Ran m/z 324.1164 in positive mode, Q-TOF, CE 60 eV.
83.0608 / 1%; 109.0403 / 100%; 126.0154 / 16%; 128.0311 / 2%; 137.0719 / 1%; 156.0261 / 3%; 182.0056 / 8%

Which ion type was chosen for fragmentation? [M+H]+
Deduce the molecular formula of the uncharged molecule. C15H15F2N3O3
Peak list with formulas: 182.0056 C8H2F2NO2+; 126.0154 C6H2F2N+
Top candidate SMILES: CCn1nc(C)cc1C(=O)Nc1cc(F)c(F)cc1C(=O)OC
